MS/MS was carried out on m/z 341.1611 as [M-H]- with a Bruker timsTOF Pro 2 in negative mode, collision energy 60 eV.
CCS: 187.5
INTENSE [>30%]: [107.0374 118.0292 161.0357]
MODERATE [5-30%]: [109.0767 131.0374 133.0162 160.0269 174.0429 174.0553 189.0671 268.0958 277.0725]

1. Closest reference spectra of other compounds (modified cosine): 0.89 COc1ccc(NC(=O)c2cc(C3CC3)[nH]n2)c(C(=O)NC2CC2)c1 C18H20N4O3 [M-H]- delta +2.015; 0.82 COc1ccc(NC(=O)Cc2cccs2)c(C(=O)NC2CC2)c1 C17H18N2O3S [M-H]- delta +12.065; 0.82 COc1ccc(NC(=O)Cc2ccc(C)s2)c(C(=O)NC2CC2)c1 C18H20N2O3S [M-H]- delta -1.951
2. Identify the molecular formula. C18H22N4O3
3. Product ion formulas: 189.0671 C10H9N2O2-, 174.0553 C10H8NO2-, 161.0357 C8H5N2O2-, 118.0292 C7H4NO-, 109.0767 C6H9N2-
4. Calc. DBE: 10
5. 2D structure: c1cc(NC(=O)c2cc(C(C)C)[nH]n2)c(C(=O)NC2CC2)cc1OC
